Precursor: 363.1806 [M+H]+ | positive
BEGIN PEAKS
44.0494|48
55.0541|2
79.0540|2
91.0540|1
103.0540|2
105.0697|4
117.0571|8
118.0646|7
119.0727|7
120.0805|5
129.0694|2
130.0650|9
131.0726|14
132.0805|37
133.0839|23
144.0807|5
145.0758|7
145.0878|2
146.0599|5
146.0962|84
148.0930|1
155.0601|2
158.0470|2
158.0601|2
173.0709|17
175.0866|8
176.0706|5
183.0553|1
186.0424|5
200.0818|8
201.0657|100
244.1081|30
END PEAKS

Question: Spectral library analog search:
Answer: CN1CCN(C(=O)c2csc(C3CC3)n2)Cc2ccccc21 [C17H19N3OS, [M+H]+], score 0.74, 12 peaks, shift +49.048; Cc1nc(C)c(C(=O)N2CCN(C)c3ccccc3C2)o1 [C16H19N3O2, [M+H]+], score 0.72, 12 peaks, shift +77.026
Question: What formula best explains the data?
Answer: C21H22N4O2
Question: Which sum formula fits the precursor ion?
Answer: C21H23N4O2+
Question: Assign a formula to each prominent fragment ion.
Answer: 244.1081 C13H14N3O2+; 201.0657 C11H9N2O2+; 146.0962 C10H12N+; 132.0805 C9H10N+; 44.0494 C2H6N+
Question: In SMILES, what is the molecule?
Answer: Cn1c(=O)ccc2ccc(NC(=O)NCCN3CCc4ccccc43)cc21
Question: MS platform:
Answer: Orbitrap ID-X
Question: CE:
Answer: 60% (normalized)
